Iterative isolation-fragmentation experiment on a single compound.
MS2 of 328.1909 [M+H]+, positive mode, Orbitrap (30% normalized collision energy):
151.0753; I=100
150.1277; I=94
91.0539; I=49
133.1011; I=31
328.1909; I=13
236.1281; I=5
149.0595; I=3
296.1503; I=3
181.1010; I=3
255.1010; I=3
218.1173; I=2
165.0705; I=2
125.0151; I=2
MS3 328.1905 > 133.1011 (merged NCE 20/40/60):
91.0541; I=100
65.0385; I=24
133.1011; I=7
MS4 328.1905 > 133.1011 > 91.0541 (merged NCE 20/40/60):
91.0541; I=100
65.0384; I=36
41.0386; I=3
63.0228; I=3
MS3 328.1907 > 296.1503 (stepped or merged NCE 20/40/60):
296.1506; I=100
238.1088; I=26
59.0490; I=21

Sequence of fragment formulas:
C20H26NO3+ -(C10H13NO3)-> C10H13+ -(C3H6)-> C7H7+
{"formula": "C20H25NO3", "smiles": "COc1ccc(CC(=O)NCCCCc2ccccc2)cc1OC"}
